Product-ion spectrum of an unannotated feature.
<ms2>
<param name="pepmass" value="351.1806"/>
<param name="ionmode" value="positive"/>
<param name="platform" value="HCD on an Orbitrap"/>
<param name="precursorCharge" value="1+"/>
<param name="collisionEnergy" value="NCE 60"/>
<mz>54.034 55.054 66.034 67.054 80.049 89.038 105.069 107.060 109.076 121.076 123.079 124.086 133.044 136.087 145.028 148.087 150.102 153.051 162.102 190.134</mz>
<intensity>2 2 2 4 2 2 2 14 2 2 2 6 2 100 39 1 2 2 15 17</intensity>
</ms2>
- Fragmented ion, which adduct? [M+H]+
- Neutral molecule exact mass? 350.1743
- Can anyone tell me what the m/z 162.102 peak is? C9H12N3+
- The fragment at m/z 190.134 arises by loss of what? C9H7NO2
- Empirical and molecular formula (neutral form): C20H22N4O2
- Resolved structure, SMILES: Cc1cc(N2CCC(NC(=O)c3cc4ccccc4o3)CC2)nc(C)n1
